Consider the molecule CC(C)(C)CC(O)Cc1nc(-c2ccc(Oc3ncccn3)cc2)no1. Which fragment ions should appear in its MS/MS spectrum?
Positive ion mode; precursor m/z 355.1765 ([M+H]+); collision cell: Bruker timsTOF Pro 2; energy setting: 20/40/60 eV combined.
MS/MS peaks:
# MZ I(rel) Annotation
83.086 3 C6H11+
97.102 3 C7H13+
116.050 4
130.066 3
143.061 2 C9H7N2+
155.061 5 C10H7N2+
170.072 21
171.060 13
198.067 12
213.079 100 C11H9N4O+
214.076 13
227.094 3 C12H11N4O+
337.168 3 C19H21N4O2+
355.178 46 C19H23N4O3+
